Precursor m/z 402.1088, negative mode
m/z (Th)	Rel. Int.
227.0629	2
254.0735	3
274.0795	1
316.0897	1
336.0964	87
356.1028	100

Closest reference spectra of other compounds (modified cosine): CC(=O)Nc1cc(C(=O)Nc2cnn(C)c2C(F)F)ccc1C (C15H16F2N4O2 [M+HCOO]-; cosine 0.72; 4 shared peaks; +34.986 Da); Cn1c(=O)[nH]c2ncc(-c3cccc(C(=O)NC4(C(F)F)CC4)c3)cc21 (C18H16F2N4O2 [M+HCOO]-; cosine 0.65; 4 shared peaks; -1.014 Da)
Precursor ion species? [M+HCOO]-
Predicted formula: C16H15F4N3O2
Peak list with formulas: 356.1028 C16H14F4N3O2-, 336.0964 C16H13F3N3O2-
Neutral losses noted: CH2O2 (formic acid from the adduct) to 356.1028
Index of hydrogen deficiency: 9
Groups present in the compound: amide; nitrile; benzene ring; piperidine; trifluoromethyl; aryl fluoride
Title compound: N-[1-(3-cyano-4-fluorobenzoyl)-6-(trifluoromethyl)piperidin-3-yl]acetamide
Proposed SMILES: C(C)(=O)NC1CCC(C(F)(F)F)N(C(=O)c2ccc(F)c(C#N)c2)C1
MS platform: Bruker timsTOF Pro 2
Which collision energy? 20 eV
Collision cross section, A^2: 181.6
